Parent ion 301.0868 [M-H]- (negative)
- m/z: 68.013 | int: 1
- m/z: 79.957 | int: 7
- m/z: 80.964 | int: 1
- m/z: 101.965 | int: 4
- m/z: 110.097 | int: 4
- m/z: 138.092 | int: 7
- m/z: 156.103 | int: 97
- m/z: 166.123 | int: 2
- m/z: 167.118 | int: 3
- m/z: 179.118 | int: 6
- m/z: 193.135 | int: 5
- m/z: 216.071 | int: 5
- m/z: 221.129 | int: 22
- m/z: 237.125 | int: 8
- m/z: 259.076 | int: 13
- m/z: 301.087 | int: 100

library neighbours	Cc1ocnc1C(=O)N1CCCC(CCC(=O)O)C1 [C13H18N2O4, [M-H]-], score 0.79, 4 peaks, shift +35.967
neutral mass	302.0936
formula	C12H18N2O5S
fragments	259.076 C10H15N2O4S-, 216.071 C9H14NO3S-, 156.103 C8H14NO2-, 138.092 C8H12NO-, 79.957 O3S-
smiles	O=C(O)CCC1CCCCN1S(=O)(=O)Cc1ccon1
instrument	Bruker timsTOF Pro 2
collision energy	stepped 20/40/60 eV
ccs	177.1
